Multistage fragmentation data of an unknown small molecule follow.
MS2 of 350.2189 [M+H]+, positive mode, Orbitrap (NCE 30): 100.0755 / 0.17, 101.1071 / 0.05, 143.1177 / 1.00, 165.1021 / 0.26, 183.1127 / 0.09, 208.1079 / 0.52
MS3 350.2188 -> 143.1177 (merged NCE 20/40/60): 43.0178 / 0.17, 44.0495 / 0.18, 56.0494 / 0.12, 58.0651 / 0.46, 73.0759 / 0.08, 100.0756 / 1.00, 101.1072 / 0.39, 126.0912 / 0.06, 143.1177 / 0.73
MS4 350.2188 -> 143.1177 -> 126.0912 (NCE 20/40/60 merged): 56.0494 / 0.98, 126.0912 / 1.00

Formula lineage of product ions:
C17H28N5O3+ -(C10H13N3O2)-> C7H15N2O+ -(H3N)-> C7H12NO+
Formula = C17H27N5O3
Smiles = CCc1n[nH]c(=O)c(CNC(=O)N2CCCN(C(C)=O)CC2)c1CC
